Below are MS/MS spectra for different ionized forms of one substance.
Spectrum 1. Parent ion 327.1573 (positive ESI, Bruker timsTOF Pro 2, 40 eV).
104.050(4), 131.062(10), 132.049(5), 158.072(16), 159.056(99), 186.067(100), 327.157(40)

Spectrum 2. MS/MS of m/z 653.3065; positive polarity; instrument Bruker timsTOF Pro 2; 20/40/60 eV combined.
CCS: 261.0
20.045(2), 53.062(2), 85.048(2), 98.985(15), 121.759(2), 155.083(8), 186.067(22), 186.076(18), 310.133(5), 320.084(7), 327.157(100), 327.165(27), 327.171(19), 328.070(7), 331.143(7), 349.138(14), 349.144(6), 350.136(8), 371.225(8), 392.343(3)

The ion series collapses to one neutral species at 326.1500 from 327.1573 as [M+H]+, 326.1496 from 653.3065 as [2M+H]+.
FORMULA: C16H18N6O2
FRAGMENTS: from the [M+H]+ precursor, 186.067 C10H8N3O+, 158.072 C9H8N3+, 104.050 C7H6N+
SMILES: c1cc(C(=O)N2CCN3C(=O)NCC3C2)c(C)cc1-n1cncn1
